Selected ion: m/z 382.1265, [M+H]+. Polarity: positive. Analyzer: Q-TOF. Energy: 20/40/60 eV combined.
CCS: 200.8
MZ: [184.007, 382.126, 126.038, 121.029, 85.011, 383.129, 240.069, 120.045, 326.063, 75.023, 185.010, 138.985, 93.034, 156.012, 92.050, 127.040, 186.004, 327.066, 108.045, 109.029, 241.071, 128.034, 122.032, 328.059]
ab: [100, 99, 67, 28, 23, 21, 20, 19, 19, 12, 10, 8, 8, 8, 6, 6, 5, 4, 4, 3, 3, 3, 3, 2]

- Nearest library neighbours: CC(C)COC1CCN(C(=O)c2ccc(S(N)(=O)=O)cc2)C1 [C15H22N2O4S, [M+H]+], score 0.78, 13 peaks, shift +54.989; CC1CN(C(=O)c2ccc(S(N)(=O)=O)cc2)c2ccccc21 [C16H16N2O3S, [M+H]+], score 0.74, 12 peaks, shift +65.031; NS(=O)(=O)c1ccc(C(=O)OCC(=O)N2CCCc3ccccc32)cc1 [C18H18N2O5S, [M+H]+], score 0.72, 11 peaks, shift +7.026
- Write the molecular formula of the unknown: C17H23N3O3S2
- Assigned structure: Cc1nc(CCNC(=O)c2ccc(S(=O)(=O)NC(C)(C)C)cc2)cs1
